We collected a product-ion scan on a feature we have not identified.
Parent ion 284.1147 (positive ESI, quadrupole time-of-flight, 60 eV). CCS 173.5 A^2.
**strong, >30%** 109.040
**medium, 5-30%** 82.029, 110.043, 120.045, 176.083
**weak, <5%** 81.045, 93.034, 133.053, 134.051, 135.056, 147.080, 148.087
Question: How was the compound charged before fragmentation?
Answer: [M+H]+
Question: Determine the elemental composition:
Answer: C14H13N5O2
Question: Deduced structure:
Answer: Cn1cc(C(=O)Oc2cccc(-c3ncn(C)n3)c2)cn1
Question: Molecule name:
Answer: 3-(1-methyl-1H-1,2,4-triazol-3-yl)phenyl 1-methyl-1H-pyrazole-4-carboxylate
